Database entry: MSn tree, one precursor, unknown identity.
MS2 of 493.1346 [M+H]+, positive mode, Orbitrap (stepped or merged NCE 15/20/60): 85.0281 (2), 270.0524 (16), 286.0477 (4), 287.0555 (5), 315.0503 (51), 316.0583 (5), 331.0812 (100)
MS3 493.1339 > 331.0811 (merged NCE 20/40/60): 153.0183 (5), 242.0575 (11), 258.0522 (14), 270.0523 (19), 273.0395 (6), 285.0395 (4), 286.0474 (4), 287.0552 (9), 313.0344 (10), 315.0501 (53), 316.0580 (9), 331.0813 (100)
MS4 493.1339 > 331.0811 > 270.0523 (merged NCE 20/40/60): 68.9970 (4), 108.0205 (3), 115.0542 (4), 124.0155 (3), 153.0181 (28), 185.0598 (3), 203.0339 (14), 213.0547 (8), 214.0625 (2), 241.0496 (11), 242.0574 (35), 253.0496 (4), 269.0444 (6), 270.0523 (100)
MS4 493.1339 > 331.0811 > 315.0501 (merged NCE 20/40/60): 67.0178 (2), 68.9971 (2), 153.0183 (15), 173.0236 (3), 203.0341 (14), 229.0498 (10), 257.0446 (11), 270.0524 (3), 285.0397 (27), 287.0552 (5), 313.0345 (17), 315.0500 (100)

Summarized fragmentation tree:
C23H25O12+ -(C6H10O5)-> C17H15O7+ -(C2H5O2)-> C15H10O5+
C23H25O12+ -(C6H10O5)-> C17H15O7+ -(CH4)-> C16H11O7+
{"formula": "C23H24O12", "np_class": "Shikimates and Phenylpropanoids > Flavonoids", "name": "Tricin 5-glucoside", "smiles": "COc1cc(-c2cc(=O)c3c(OC4OC(CO)C(O)C(O)C4O)cc(O)cc3o2)cc(OC)c1O"}
